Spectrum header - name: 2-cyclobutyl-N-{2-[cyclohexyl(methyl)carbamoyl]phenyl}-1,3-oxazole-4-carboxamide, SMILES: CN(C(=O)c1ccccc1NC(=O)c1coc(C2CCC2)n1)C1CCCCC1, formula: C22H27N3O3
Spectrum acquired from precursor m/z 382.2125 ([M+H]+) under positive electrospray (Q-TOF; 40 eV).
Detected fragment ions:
269.0927 23 C15H13N2O3+
242.0950 6
241.0978 43 C14H13N2O2+
241.0620 11 C13H9N2O3+
213.0666 100 C12H9N2O2+
114.1288 9 C7H16N+
Ion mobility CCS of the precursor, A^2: 198.2
